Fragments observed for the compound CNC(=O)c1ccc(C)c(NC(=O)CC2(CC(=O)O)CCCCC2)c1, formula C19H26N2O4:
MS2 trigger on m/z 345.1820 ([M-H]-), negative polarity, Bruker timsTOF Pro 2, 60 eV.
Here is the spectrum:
(163.088,1.00) = C9H11N2O-
(106.066,0.26) = C7H8N-
(132.046,0.09) = C8H6NO-
(154.123,0.08) = C9H16NO-
(137.097,0.08) = C9H13O-
(189.068,0.05) = C10H9N2O2-
(203.082,0.04) = C11H11N2O2-
(109.065,0.03) = C7H9O-
Collision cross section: 186.3
